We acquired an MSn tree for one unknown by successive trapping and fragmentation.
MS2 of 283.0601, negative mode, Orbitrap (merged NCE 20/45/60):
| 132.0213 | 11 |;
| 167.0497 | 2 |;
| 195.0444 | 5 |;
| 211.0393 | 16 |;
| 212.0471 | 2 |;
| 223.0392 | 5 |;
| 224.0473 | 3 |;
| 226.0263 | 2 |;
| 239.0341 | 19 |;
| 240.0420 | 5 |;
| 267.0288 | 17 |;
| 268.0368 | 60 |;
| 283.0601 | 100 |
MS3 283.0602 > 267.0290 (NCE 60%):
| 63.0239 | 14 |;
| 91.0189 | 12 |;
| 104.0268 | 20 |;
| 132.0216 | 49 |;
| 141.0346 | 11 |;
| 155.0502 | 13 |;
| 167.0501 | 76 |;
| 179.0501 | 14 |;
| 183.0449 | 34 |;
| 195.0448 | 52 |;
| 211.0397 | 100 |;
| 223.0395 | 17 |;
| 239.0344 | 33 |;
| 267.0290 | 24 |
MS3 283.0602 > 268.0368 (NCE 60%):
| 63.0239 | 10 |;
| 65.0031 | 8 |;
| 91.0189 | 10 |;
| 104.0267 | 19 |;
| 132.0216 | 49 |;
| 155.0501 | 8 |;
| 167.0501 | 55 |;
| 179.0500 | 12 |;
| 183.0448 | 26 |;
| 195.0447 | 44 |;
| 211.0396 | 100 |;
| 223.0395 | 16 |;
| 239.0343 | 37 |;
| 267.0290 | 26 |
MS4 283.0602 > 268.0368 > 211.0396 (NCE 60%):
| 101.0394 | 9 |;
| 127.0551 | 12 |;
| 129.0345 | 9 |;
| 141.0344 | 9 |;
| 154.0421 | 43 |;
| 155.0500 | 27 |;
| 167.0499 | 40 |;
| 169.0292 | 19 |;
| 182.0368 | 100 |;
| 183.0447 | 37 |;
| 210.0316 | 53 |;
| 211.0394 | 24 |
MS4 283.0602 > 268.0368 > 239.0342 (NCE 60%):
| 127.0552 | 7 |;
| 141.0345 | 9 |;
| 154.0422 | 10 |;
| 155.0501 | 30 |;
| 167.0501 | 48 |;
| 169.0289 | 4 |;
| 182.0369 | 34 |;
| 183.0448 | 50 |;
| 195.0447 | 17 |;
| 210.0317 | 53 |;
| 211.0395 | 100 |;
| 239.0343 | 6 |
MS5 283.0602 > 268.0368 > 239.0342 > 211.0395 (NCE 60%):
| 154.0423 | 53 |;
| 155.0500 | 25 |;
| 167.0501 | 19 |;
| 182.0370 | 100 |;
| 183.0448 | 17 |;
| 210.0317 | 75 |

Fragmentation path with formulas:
C16H11O5- -(CH4)-> C15H7O5-
C16H11O5- -(CH3)-> C15H8O5- -(CHO)-> C14H7O4- -(CO)-> C13H7O3-
What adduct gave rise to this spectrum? [M-H]-. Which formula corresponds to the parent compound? C16H12O5. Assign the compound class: Phenylpropanoids and polyketides > Isoflavonoids > O-methylated isoflavonoids. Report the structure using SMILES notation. COc1ccc(-c2coc3cc(O)cc(O)c3c2=O)cc1. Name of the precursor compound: biochanin A.
